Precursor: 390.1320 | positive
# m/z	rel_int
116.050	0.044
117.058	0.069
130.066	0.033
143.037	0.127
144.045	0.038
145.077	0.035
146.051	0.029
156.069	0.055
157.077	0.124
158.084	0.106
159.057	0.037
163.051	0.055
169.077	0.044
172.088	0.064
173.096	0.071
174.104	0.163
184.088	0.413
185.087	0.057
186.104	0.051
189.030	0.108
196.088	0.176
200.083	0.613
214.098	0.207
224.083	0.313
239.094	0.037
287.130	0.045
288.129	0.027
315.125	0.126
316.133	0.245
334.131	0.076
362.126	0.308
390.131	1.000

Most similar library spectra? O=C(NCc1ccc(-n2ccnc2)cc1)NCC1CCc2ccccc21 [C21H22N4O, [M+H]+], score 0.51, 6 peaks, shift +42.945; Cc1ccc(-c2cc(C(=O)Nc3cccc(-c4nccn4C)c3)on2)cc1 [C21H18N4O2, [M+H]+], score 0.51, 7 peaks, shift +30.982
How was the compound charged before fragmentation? [M+H]+
Formula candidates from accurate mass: C19H15N7O3 (+2.8 ppm), C21H21F2NO2S (-3.6 ppm), C15H20F5NO5 (-3.7 ppm), C12H26ClFN5O2PS (+7.7 ppm), C18H20ClF4N3 (-8.9 ppm); 120 CHNOPSFCl formulas within 10 ppm
What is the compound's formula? C19H15N7O3
Key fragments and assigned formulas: 316.133 C17H14N7+; 200.083 C11H10N3O+; 184.088 C11H10N3+
Propose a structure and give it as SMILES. Cc1ccc(-c2ncc[nH]2)cc1NC(=O)c1cn(-c2cccc([N+](=O)[O-])c2)nn1
What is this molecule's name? N-[5-(1H-imidazol-2-yl)-2-methylphenyl]-1-(3-nitrophenyl)-1H-1,2,3-triazole-4-carboxamide
Which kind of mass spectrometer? Bruker timsTOF Pro 2
CE: stepped 20/40/60 eV
CCS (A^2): 205.2
